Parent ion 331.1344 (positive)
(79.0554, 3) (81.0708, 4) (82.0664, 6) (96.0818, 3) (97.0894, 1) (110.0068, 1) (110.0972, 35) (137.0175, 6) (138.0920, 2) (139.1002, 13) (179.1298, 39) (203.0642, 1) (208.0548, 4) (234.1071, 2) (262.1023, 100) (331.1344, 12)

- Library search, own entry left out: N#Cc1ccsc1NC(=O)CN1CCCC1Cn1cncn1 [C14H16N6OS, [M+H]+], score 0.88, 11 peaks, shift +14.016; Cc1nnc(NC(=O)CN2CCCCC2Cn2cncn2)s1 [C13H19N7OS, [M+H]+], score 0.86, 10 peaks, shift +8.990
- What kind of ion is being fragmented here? [M+H]+
- Elemental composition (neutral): C15H18N6OS
- For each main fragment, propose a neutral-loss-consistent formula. 262.1023 C13H16N3OS+, 179.1298 C9H15N4+, 137.0175 C6H5N2S+, 110.0972 C7H12N+, 82.0664 C5H8N+
- Neutral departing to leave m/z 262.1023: C2H3N3
- Predicted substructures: amide; tertiary amine; nitrile; piperidine; thiophene
- Structure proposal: c1(NC(=O)CN2CCCCC2Cn2cncn2)sccc1C#N
- Which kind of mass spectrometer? Bruker timsTOF Pro 2
- CE: stepped 20/40/60 eV
- CCS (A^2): 174.6
